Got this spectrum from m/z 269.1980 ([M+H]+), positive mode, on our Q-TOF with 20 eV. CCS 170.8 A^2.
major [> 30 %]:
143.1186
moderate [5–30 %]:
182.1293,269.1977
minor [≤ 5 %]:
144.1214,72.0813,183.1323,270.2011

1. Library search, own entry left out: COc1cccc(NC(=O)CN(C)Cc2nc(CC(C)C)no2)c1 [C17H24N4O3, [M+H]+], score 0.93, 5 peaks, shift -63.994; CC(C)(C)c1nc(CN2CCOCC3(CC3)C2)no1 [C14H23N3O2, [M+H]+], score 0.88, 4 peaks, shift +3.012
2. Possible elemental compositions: C10H25FN4O3 (-1.3 ppm), C13H24N4O2 (+3.0 ppm), C8H25ClN8 (+6.2 ppm)
3. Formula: C13H24N4O2
4. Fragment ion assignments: 182.1293 C9H16N3O+, 143.1186 C7H15N2O+, 72.0813 C4H10N+
5. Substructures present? amide; tertiary amine
6. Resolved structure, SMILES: CC(C)NC(=O)CN(C)Cc1nnc(C(C)(C)C)o1
